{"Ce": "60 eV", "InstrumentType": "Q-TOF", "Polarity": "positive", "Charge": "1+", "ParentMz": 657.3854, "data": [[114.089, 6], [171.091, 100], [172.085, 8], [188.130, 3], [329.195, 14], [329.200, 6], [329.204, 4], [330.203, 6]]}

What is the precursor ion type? [2M+H]+. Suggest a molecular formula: C18H24N4O2. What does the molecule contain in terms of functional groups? amide; benzene ring; imidazole. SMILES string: CC(C)C(NC(C)=O)C(=O)NC(C)c1ccc(-n2ccnc2)cc1.
